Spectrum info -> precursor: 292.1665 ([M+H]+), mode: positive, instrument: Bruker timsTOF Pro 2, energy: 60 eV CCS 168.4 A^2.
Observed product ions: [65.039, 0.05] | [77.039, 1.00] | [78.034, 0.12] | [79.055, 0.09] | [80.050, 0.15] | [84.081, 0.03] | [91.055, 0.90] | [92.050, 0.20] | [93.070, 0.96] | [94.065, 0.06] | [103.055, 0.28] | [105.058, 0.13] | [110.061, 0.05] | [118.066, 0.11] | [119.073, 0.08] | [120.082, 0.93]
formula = C15H21N3O3
groups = amide, alcohol, pyridine, piperidine
smiles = CC(C)c1ccc(C(=O)N2CCCC(O)(C(N)=O)C2)nc1
